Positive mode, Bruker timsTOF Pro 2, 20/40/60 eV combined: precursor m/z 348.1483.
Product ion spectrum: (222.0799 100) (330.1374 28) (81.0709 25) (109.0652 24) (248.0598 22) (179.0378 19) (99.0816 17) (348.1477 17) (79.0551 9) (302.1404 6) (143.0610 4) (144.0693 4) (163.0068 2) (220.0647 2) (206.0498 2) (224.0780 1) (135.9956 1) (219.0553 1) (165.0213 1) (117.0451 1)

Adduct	[M+H]+
Formula	C18H22ClN3O2
Smiles	N#Cc1ccc(N2CCN(C(=O)C3(O)CCCCC3)CC2)c(Cl)c1
